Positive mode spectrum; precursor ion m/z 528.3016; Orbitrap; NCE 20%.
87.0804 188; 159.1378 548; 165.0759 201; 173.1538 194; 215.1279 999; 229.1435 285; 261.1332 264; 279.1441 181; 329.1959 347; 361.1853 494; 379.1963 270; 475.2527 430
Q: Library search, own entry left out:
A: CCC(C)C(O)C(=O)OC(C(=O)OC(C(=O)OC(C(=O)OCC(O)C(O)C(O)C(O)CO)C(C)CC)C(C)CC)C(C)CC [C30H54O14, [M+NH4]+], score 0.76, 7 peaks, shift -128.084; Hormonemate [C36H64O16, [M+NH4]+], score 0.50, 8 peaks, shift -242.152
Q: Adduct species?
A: [M+NH4]+
Q: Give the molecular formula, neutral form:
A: C23H42O12
Q: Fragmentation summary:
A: 475.2527 C23H39O10+; 361.1853 C17H29O8+; 329.1959 C17H29O6+; 215.1279 C11H19O4+; 159.1378 C9H19O2+
Q: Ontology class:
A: Organic acids and derivatives > Peptidomimetics > Depsipeptides
Q: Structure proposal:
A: CCC(C)C(O)C(=O)OC(C(=O)OC(C(=O)OCC(O)C(O)C(O)C(O)CO)C(C)CC)C(C)C
